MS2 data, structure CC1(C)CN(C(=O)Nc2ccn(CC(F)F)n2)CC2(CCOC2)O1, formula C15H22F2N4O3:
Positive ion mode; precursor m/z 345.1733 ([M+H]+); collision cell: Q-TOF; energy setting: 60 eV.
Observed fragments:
medium [5-30%] | 108.082,126.048,134.035,147.061,148.069
large [above 30% of base peak] | 83.050,154.042,174.048
Collision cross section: 179.3
